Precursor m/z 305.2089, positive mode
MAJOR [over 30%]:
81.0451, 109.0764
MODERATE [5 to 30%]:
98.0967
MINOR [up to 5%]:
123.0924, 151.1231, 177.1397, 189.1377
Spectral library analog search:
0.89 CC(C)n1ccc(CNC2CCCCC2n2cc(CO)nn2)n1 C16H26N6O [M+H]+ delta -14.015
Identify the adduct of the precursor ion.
[M+H]+
What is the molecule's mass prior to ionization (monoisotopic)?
304.2012
Neutral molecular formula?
C15H24N6O
Which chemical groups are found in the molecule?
alcohol, secondary amine, pyrazole
Translate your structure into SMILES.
CCn1nccc1CNC1CCCCC1n1cc(CO)nn1
Instrument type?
Bruker timsTOF Pro 2
Collision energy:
40 eV
CCS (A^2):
165.8
